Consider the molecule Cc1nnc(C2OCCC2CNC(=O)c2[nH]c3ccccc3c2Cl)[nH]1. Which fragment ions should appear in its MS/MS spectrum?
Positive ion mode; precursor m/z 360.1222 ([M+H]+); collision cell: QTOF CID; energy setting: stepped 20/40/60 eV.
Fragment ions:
* 123.000 -> 17
* 124.087 -> 6 "C6H10N3+"
* 136.087 -> 49 "C7H10N3+"
* 138.103 -> 7 "C7H12N3+"
* 148.087 -> 10 "C8H10N3+"
* 150.011 -> 36 "C8H5ClN+"
* 154.098 -> 59 "C7H12N3O+"
* 166.098 -> 42 "C8H12N3O+"
* 178.006 -> 100 "C9H5ClNO+"
* 183.124 -> 11 "C8H15N4O+"
* 209.104 -> 19 "C9H13N4O2+"
* 360.123 -> 72 "C17H19ClN5O2+"
